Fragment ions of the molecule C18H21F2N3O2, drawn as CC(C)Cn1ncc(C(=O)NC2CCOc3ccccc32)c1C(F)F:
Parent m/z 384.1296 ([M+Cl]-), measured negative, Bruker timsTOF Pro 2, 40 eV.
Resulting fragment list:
strong (>30%): 173.0907 [C8H11F2N2-] 320.1237
medium (5-30%): 223.0388 348.1469
